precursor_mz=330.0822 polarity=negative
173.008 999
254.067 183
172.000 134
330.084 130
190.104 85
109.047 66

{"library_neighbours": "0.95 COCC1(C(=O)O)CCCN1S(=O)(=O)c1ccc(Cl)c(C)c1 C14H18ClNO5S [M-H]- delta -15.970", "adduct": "[M-H]-", "candidate_formulas": "C14H18FNO5S (+1.5 ppm), C9H21N3O6S2 (+6.9 ppm), C20H11F2N3 (-7.9 ppm); 63 CHNOPSFCl formulas within 10 ppm", "formula": "C14H18FNO5S", "precursor_ion": "C14H17FNO5S-", "smiles": "COCC1(C(=O)O)CCCN1S(=O)(=O)c1cc(C)cc(F)c1", "instrument": "Bruker timsTOF Pro 2", "collision_energy": "20 eV", "ccs": "170.9"}
